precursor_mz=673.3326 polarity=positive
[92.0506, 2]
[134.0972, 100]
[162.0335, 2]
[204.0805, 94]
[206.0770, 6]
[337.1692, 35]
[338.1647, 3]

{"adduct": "[2M+H]+", "formula": "C16H24N4O2S", "fragments": "337.1692 C16H25N4O2S+, 134.0972 C9H12N+", "smiles": "CC(C)C(c1cccnc1)N(C)S(=O)(=O)c1cn(C(C)C)cn1", "name": "N-methyl-N-[2-methyl-1-(pyridin-3-yl)propyl]-1-(propan-2-yl)-1H-imidazole-4-sulfonamide", "instrument": "Bruker timsTOF Pro 2", "collision_energy": "40 eV", "ccs": "253.4"}
